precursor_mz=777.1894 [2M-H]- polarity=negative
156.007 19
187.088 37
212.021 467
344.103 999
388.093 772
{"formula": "C19H14F3N3O3", "precursor_ion": "C38H27F6N6O6-", "smiles": "O=C(O)C1CN(Cc2nc(-c3cc(F)c(F)c(F)c3)no2)Cc2ccccc21", "name": "2-{[3-(3,4,5-trifluorophenyl)-1,2,4-oxadiazol-5-yl]methyl}-1,2,3,4-tetrahydroisoquinoline-4-carboxylic acid", "instrument": "Bruker timsTOF Pro 2", "collision_energy": "20/40/60 eV combined", "ccs": "258.7"}
